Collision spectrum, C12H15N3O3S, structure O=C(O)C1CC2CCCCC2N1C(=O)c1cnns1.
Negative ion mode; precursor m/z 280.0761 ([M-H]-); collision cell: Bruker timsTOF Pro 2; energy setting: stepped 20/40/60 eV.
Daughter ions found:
mass/charge:
208.0804, 84.9758, 280.0774, 182.0648, 168.1028, 126.0013, 139.0586
INTENSITY:
100, 55, 42, 36, 14, 11, 11
CCS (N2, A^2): 161.1
